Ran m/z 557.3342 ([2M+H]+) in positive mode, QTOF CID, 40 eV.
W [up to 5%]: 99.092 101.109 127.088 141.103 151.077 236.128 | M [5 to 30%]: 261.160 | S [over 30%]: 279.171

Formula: C15H22N2O3
Groups: amide, methoxy, secondary amine, benzene ring
Smiles: COc1cc(C)ccc1OCC(=O)N1CCCNCC1
